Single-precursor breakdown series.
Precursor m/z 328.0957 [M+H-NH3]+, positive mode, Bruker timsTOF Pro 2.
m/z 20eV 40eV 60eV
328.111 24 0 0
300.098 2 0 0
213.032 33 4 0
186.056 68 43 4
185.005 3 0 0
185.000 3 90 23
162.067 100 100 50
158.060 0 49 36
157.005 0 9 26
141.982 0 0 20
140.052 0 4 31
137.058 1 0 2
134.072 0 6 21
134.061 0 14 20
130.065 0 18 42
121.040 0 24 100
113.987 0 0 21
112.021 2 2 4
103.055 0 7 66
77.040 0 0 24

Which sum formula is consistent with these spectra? C15H21ClN2O5. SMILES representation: c1(Cl)cc(C(=O)NC(C)(COC)C(N)=O)cc(OC)c1OCC.
